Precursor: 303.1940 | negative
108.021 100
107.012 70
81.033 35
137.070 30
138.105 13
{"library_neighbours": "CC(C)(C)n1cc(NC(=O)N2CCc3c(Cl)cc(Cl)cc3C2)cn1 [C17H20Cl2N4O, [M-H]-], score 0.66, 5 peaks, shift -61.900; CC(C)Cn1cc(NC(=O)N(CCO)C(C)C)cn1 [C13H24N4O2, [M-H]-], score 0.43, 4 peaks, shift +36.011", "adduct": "[M-H]-", "formula": "C15H24N6O", "fragments": "138.105 C7H12N3-, 137.070 C7H9N2O-, 108.021 C4H2N3O-, 107.012 C4HN3O-", "smiles": "CC(C)Cn1cc(NC(=O)Nc2cnn(CC(C)C)c2)cn1", "instrument": "Bruker timsTOF Pro 2", "collision_energy": "40 eV", "ccs": "188.1"}
